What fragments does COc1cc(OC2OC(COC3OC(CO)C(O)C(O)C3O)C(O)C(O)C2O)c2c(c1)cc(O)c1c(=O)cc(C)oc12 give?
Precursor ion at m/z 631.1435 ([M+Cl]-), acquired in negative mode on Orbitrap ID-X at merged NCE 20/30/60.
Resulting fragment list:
> 271.0611 100 (C15H11O5-)
> 256.0376 29 (C14H8O5-)
> 631.1476 2
